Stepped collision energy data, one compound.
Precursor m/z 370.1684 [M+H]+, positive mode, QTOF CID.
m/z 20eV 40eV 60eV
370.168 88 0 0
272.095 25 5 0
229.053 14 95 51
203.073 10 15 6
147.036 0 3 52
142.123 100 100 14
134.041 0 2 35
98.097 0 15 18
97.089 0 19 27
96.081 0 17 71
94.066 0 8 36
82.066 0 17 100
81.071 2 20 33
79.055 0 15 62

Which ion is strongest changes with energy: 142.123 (C8H16NO+) at the low end, 82.066 (C5H8N+) at the high end.
Q: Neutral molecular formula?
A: C19H20FN5O2
Q: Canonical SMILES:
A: CC1(C2CC2)CN(C(=O)Nc2ccn(-c3ccc(C#N)cc3F)n2)CCO1
